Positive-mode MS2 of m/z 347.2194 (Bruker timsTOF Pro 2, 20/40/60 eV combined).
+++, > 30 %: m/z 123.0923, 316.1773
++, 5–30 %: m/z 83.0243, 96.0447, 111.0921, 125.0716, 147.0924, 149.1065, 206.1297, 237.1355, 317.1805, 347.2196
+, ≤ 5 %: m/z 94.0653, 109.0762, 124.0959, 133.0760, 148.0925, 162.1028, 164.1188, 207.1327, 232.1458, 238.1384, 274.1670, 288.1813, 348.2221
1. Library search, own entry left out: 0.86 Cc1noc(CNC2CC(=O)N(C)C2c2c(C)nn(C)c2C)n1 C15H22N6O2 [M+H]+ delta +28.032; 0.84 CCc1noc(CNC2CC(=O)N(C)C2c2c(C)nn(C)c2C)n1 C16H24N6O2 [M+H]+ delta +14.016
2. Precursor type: [M+H]+
3. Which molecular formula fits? C17H26N6O2
4. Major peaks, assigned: 316.1773 C16H22N5O2+; 237.1355 C11H17N4O2+; 206.1297 C11H16N3O+; 147.0924 C9H11N2+; 123.0923 C7H11N2+
5. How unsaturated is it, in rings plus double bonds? 8
6. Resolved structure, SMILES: Cc1noc(CCCNC2CC(=O)N(C)C2c2c(C)nn(C)c2C)n1
